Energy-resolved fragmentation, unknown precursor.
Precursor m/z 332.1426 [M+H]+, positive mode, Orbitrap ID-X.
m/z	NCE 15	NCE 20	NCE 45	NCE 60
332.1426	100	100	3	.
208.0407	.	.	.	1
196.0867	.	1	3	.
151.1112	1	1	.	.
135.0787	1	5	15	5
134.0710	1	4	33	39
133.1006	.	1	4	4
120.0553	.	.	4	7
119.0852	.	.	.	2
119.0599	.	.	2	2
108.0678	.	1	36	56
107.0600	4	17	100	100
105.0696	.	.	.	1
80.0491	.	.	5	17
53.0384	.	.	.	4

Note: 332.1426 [C17H22N3O2S+] is the top peak at low CE, replaced by 107.0600 [C6H7N2+] once the energy is high.
FRAGMENTS: 135.0787 C7H9N3+, 134.0710 C7H8N3+, 108.0678 C6H8N2+, 107.0600 C6H7N2+
FORMULA: C17H21N3O2S
SMILES: Cc1cc(C)c(C)c(S(=O)(=O)N2CCc3ncncc3C2)c1C
